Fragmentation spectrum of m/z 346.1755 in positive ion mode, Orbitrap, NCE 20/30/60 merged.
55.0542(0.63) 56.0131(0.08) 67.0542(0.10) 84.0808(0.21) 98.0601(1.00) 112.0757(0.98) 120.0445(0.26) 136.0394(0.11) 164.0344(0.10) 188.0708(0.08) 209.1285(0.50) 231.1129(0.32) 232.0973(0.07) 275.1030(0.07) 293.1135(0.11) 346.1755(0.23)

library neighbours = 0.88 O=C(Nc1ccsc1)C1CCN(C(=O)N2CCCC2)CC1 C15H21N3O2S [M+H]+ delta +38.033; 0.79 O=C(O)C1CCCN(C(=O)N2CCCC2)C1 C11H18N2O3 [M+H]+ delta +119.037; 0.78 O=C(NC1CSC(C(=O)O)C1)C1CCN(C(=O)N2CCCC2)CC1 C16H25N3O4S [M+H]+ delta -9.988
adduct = [M+H]+
neutral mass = 345.1689
formula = C18H23N3O4
diagnostic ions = 84.0808 = tetrahydropyridinium (piperidine type)
smiles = O=C(O)c1ccc(NC(=O)C2CCN(C(=O)N3CCCC3)CC2)cc1
